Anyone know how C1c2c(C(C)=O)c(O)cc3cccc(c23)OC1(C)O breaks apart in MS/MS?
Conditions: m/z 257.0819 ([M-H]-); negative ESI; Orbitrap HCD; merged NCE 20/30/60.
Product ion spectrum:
strong (>30%): 239.070 257.081
medium (5-30%): 173.060 215.071 238.063 197.060 172.053 210.068
